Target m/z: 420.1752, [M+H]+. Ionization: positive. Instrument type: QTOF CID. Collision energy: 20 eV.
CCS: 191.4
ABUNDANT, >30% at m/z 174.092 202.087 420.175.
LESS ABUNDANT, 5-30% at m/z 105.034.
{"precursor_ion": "C24H26N3O2S+", "fragments": "202.087 C12H12NO2+, 174.092 C11H12NO+, 105.034 C7H5O+", "diagnostic_ions": "105.034 = benzoyl", "formula": "C24H25N3O2S", "smiles": "Cc1nc(-c2ccc(CCNC(=O)C3CCCN3C(=O)c3ccccc3)cc2)cs1"}
